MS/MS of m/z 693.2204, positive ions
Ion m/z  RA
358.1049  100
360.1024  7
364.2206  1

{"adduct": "[2M+Na]+", "formula": "C15H18ClN5O2", "instrument": "Bruker timsTOF Pro 2", "collision_energy": "20/40/60 eV combined", "ccs": "247.1"}
